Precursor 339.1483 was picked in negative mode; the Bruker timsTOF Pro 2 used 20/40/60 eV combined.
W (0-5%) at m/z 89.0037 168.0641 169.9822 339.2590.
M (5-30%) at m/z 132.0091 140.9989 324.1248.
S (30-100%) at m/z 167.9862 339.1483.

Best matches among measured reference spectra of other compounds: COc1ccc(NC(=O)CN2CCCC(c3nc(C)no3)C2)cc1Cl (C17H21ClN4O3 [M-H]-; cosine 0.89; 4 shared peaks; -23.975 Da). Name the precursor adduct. [M-H]-. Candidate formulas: C17H25ClN2O3 (+0.6 ppm), C16H25N2O4P (+1.1 ppm), C13H26FN2O5P (-2.2 ppm), C10H21F5N4O3 (+6.5 ppm), C14H25FO8 (+6.6 ppm); 49 CHNOPSFCl formulas within 10 ppm. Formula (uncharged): C17H25ClN2O3. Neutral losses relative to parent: CH3 (a methyl radical) to 324.1248. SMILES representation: COc1ccc(NC(=O)C(NC2CCOCC2)C(C)C)cc1Cl. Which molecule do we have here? N-(3-chloro-4-methoxyphenyl)-3-methyl-2-[(oxan-4-yl)amino]butanamide.
